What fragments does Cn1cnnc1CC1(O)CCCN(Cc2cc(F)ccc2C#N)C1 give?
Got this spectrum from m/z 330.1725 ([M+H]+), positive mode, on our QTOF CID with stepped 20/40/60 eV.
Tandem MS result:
{330.1731, 100} = C17H21FN5O+;{134.0405, 83} = C8H5FN+;{229.1142, 80} = C14H14FN2+;{98.0716, 26} = C4H8N3+;{233.1094, 16} = C13H14FN2O+;{312.1620, 13} = C17H19FN5+;{215.0982, 11} = C13H12FN2+;{107.0294, 8} = C7H4F+;{163.0671, 7} = C9H8FN2+;{150.1031, 4} = C8H12N3+;{187.0677, 2} = C11H8FN2+;{136.0549, 2} = C8H7FN+;{94.0654, 2} = C6H8N+;{162.1020, 2} = C9H12N3+
